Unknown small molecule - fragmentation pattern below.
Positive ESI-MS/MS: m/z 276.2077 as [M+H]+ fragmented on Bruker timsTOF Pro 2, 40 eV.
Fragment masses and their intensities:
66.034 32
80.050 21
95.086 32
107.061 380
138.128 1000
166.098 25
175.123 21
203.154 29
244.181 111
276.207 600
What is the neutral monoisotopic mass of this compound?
275.1998
Empirical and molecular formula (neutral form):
C16H25N3O
What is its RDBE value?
6
Propose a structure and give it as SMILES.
C1CCC2(CC1)CCN(c1cc(C)nc(COC)n1)C2
